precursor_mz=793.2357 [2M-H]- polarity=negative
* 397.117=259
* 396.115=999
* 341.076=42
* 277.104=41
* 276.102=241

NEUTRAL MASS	397.1209
FORMULA	C19H19N5O3S
PRECURSOR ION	C38H37N10O6S2-
GROUPS	amide, sulfonamide, benzene ring, pyridine, pyrazole
SMILES	Cc1ccc(S(=O)(=O)NC2CC2)cc1C(=O)Nc1ccn(-c2ccncc2)n1
NAME	5-(cyclopropylsulfamoyl)-2-methyl-N-[1-(pyridin-4-yl)-1H-pyrazol-3-yl]benzamide
INSTRUMENT	Bruker timsTOF Pro 2
COLLISION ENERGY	stepped 20/40/60 eV
CCS	265.0
